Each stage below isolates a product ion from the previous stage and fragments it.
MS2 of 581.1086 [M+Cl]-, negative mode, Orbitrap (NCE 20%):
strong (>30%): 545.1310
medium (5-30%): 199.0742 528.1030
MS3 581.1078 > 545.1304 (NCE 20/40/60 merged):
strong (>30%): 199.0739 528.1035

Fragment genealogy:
C25H22Cl2F3N6O3- -(ClH)-> C25H21ClF3N6O3-
FORMULA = C25H22ClF3N6O3
NAME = Telotristat
SMILES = C(=O)(O)C(N)Cc1ccc(-c2cc(OC(c3ccc(Cl)cc3-n3ccc(C)n3)C(F)(F)F)nc(N)n2)cc1
